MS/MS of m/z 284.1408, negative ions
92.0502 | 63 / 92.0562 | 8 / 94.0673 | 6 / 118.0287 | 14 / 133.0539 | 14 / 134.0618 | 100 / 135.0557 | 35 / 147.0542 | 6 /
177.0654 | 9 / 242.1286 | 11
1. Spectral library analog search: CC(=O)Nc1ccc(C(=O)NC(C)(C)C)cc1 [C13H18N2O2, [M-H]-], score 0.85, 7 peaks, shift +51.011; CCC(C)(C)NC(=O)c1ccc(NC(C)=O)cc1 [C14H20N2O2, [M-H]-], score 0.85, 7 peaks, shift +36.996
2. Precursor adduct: [M-H]-
3. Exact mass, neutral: 285.1477
4. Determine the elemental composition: C16H19N3O2
5. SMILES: CC(=O)Nc1cccc(C(=O)NCc2ccc(C)n2C)c1
6. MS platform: Bruker timsTOF Pro 2
7. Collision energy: 40 eV
8. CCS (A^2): 172.3
